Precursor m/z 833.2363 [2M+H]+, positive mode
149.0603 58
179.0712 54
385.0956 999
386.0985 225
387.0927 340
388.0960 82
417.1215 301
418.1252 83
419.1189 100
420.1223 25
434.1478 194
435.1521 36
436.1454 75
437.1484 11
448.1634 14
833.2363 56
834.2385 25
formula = C21H21ClN2O5
fragments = 417.1215 C21H22ClN2O5+; 385.0956 C20H18ClN2O4+; 179.0712 C10H11O3+; 149.0603 C9H9O2+
name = methyl 5-({[4-chloro-3-(2-oxopyrrolidin-1-yl)phenyl]formamido}methyl)-2-methoxybenzoate
smiles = COC(=O)c1cc(CNC(=O)c2ccc(Cl)c(N3CCCC3=O)c2)ccc1OC
instrument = Bruker timsTOF Pro 2
collision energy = 20/40/60 eV combined
ccs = 265.7
